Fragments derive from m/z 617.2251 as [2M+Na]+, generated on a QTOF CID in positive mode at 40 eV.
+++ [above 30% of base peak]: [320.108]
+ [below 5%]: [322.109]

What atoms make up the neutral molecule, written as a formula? C15H17F2NO3.
